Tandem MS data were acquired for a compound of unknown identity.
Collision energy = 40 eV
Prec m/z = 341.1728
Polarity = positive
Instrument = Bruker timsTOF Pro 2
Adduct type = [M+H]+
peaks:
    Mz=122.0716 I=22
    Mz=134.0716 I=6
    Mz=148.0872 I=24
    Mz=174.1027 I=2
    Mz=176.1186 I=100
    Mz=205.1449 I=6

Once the [M+H]+ adduct is accounted for, M = 341.1728 - 1.0073 = 340.1655 Da.
Taking C17H20N6O2 from the 49 candidates at 10 ppm (+2.2 ppm error, RDBE 11).
Peak-by-peak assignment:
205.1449 C11H17N4+, loss of C6H4N2O2
176.1186 C10H14N3+, loss of C7H7N3O2
148.0872 C8H10N3+, loss of C9H11N3O2
134.0716 C7H8N3+, loss of C10H13N3O2
122.0716 C6H8N3+, loss of C11H13N3O2
Correct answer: Cc1ccc(N2CCCC(NCc3nc(-c4ccoc4)no3)C2)nn1 with formula C17H20N6O2
